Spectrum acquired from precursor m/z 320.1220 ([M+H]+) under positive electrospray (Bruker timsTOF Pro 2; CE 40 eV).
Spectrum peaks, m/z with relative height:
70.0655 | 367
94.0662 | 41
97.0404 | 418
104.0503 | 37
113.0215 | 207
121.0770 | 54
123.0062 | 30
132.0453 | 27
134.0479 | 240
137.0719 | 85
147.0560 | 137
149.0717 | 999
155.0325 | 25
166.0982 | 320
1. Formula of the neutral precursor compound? C13H16F3N3O3
2. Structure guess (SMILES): COC(CC(=O)N1CCCC1c1ccc(O)nn1)C(F)(F)F
